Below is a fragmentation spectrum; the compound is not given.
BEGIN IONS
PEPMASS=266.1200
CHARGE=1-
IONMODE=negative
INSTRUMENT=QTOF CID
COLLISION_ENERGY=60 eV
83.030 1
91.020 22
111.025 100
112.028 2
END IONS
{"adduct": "[M-H]-", "formula": "C14H18FNO3", "smiles": "C1CC(C(=O)O)N(CCCOc2ccc(F)cc2)C1", "name": "(2R)-1-[3-(4-fluorophenoxy)propyl]pyrrolidine-2-carboxylic acid"}
